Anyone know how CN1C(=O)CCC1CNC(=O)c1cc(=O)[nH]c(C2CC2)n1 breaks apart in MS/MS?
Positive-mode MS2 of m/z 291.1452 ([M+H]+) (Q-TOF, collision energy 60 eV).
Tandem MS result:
BIG PEAKS: 68.0493 [C4H6N+] 84.0809 [C5H10N+] 98.0602 [C5H8NO+] 135.0555 [C7H7N2O+]
MID-SIZE PEAKS: 68.0135 [C3H2NO+] 70.0651 [C4H8N+] 80.0497 [C5H6N+] 112.0759 [C6H10NO+]
SMALL PEAKS: 111.0537 [C5H7N2O+]
Collision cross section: 164.4
